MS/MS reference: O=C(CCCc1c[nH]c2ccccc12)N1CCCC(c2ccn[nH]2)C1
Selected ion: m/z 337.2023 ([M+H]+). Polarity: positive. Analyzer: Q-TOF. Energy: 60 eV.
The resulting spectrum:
# moderate (5–30 %)
70.0656 81.0451 83.0608 117.0582 117.0708 123.0924 135.0926 143.0737 150.1034 152.1189 158.0971 167.0734 168.0811 186.0918
# intense (> 30 %)
130.0660 144.0815
